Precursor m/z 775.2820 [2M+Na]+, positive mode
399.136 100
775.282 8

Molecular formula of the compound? C19H24N2O4S. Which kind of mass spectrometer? Bruker timsTOF Pro 2. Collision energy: 20 eV. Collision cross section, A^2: 257.1.
